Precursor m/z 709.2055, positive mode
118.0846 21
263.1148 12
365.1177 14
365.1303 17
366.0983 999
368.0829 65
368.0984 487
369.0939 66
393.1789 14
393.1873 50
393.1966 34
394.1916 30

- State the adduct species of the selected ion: [2M+Na]+
- Write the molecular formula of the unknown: C18H18ClN3O2
- Give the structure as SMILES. C1(CNC(=O)CNC(=O)c2cncc(-c3ccc(Cl)cc3)c2)CC1
- MS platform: Bruker timsTOF Pro 2
- Which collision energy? stepped 20/40/60 eV
- CCS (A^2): 263.0
